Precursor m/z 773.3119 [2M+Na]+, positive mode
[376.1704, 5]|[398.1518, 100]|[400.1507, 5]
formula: C19H25N3O3S
instrument: Bruker timsTOF Pro 2
collision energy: 40 eV
ccs: 253.9
